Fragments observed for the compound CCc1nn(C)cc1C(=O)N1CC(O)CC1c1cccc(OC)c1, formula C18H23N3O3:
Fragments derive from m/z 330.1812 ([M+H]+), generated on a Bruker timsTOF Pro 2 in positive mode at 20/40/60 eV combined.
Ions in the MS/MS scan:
>30%: m/z 137.071,170.118,330.182
5-30%: m/z 82.029,109.076,135.081,144.057
<5%: m/z 79.054,92.049,105.070,111.092,120.058,122.047,159.080,196.108,220.097
CCS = 178.3
